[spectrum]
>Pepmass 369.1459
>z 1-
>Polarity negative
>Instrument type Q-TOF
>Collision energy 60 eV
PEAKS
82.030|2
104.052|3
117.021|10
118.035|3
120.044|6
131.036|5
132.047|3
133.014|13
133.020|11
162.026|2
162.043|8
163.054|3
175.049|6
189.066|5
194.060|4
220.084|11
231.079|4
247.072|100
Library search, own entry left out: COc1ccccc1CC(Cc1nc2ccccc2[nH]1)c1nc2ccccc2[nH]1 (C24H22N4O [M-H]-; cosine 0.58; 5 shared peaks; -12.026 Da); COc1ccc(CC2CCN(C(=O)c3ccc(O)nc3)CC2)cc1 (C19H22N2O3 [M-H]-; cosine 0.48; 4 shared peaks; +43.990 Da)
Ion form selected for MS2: [M-H]-
Formulas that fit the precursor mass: C20H22N2O5 (+0.8 ppm), C13H19F5N6O (-2.4 ppm), C11H21F3N8OS (+5.6 ppm), C20H23ClN4O (-7.7 ppm); 90 CHNOPSFCl formulas within 10 ppm
What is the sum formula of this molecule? C20H22N2O5
For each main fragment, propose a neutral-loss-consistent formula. 231.079 C12H11N2O3-; 133.020 C7H3NO2-
Deduced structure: COc1ccc(C(=O)N2CCOCC2)cc1NC(=O)C1CC1c1ccco1
